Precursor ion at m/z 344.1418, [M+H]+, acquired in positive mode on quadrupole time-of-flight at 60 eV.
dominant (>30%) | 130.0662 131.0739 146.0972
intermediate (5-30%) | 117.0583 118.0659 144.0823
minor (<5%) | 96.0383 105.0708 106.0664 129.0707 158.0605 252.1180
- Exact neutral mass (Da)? 343.1332
- Which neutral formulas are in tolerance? C18H18FN3O3 (+3.8 ppm), C13H24F3N3S2 (-5.4 ppm), C23H18FNO (-7.9 ppm), C14H27Cl2NO4 (+8.2 ppm); 59 CHNOPSFCl formulas within 10 ppm
- Elemental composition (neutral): C18H18FN3O3
- What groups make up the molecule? amide; aniline nitrogen; nitro; benzene ring; aryl fluoride
- Canonical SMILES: CC1CC(C(N)=O)c2ccccc2N1Cc1c(F)cccc1[N+](=O)[O-]
- Library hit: 1-[(2-fluoro-6-nitrophenyl)methyl]-2-methyl-1,2,3,4-tetrahydroquinoline-4-carboxamide
